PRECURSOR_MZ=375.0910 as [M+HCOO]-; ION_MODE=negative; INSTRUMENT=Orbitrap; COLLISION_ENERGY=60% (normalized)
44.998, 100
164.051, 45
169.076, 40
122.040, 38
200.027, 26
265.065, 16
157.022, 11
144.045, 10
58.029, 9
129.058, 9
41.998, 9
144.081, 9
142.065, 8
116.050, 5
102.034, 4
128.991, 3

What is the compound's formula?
C18H16ClFN2O
Major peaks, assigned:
169.076 C11H9N2-; 144.045 C9H6NO-; 129.058 C9H7N-; 122.040 C7H5FN-; 58.029 C2H4NO-
Signature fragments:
41.998 = cyanate
SMILES:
O=C(CCc1ccc2[nH]ccc2c1)NCc1ccc(F)c(Cl)c1
Can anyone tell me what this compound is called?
N-[(3-CHLORO-4-FLUOROPHENYL)METHYL]-3-(1H-INDOL-5-YL)PROPANAMIDE
